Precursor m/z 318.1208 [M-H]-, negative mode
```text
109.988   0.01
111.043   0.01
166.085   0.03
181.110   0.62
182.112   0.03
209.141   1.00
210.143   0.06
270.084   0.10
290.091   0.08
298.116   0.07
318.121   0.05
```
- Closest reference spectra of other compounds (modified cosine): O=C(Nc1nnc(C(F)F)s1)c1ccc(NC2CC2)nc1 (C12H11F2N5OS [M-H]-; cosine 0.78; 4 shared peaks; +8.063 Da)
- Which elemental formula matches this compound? C12H19F2N5OS
- Fragmentation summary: 298.116 C12H17FN5OS-, 290.091 C10H14F2N5OS-, 270.084 C10H13FN5OS-
- Which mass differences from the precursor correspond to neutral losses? FH (hydrogen fluoride) to 298.116, C2H4 (ethylene) to 290.091
- List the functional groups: tertiary amine; urea
- Deduced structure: CN(C)C1(CN(C)C(=O)Nc2nnc(C(F)F)s2)CCC1
- Instrument: Bruker timsTOF Pro 2
- CE: 40 eV
- CCS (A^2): 173.7
